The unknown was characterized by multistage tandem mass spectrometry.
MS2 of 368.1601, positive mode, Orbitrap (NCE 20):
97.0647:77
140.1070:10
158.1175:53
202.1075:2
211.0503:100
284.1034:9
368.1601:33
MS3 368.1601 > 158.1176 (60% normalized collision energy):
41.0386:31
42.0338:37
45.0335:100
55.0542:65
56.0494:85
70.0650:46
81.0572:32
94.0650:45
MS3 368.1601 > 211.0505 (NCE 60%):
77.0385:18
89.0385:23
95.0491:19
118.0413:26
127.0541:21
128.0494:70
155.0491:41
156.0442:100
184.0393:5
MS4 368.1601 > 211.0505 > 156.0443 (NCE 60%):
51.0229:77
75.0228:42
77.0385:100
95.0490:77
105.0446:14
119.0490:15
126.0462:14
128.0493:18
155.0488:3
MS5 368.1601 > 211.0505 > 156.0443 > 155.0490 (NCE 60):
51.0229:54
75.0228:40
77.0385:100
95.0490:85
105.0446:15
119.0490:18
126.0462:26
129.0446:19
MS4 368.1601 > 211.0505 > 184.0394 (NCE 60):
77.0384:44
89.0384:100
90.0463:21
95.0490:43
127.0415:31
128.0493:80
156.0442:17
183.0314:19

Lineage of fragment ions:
C20H22N3O4+ -(C12H6N2O2)-> C8H16NO2+
C20H22N3O4+ -(C8H15NO2)-> C12H7N2O2+ -(C2HNO)-> C10H6NO+
C20H22N3O4+ -(C8H15NO2)-> C12H7N2O2+ -(CHN)-> C11H6NO2+
ADDUCT: [M+H]+
FORMULA: C20H21N3O4
SMILES: C1OCCCC12CN(C(=O)c1cn[nH]c1-c1cc3ccccc3o1)CCO2
